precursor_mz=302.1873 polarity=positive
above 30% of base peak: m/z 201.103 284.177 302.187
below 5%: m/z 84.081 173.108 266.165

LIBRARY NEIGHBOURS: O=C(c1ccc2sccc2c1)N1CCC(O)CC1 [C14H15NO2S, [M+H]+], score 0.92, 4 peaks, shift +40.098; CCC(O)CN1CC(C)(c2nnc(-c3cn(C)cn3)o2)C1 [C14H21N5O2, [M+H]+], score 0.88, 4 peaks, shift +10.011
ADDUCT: [M+H]+
FORMULA: C17H23N3O2
FRAGMENTS: 284.177 C17H22N3O+; 201.103 C12H13N2O+; 173.108 C11H13N2+
GROUPS: amide; alcohol; benzene ring; imidazole
SMILES: CC(C)(Cc1nc2ccccc2[nH]1)C(=O)NCC(O)C1CC1
NAME: 3-(1H-1,3-benzodiazol-2-yl)-N-(2-cyclopropyl-2-hydroxyethyl)-2,2-dimethylpropanamide
INSTRUMENT: Bruker timsTOF Pro 2
COLLISION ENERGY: 20 eV
CCS: 177.6
